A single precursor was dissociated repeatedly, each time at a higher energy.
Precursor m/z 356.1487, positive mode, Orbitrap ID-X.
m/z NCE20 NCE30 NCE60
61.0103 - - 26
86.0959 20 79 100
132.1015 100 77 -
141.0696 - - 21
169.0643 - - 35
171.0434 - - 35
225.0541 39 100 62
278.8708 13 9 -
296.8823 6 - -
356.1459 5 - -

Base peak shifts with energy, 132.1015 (C6H14NO2+) first, then 86.0959 (C5H12N+) at the top of the ramp.
- Which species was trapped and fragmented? [M+H]+
- Main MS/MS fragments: 225.0541 C14H9O3+; 169.0643 C12H9O+; 132.1015 C6H14NO2+; 86.0959 C5H12N+
- Identify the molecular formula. C20H21NO5
- Which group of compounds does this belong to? Amino acids, peptides, and analogues
- SMILES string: CC(C)CC(NCc1c(O)ccc2c1oc(=O)c1ccccc12)C(=O)O
- Proposed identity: N-[(3-HYDROXY-6-OXO-6H-BENZO[C]CHROMEN-4-YL)METHYL]-L-LEUCINE
